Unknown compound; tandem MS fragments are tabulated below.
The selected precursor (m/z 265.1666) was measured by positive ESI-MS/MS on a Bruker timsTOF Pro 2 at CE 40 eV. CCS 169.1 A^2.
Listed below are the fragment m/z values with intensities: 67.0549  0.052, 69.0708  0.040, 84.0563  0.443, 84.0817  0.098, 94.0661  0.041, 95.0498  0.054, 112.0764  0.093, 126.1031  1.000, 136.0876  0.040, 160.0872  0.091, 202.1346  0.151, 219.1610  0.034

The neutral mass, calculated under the [M+H]+ assumption, is 265.1666 - 1.0073 = 264.1593 Da.
Entry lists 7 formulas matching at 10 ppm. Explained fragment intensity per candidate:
C10H21FN4O3 -1.7 ppm, 96%
C13H20N4O2 +2.6 ppm, 100%
C11H25N2O3P -3.6 ppm, 96%
C12H25ClN2O2 -4.3 ppm, 89%
C8H21ClN8 +5.9 ppm, 81%
Chosen: C13H20N4O2. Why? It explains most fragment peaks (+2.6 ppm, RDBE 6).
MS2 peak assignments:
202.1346 C12H16N3+, loss of CH5NO2
126.1031 C6H12N3+, loss of C7H9NO2
112.0764 C6H10NO+, loss of C7H11N3O
84.0817 C5H10N+, loss of C8H11N3O2
84.0563 C3H6N3+, loss of C10H15NO2
Fragment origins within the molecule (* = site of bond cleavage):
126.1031 *Nc1cc(C(C)C)n[nH]1
112.0764 *C1CCCCC(=O)N1
84.0563 *Nc1cc(*)n[nH]1
Solution: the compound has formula C13H20N4O2 and SMILES CC(C)c1cc(NC(=O)C2CCCCC(=O)N2)[nH]n1.
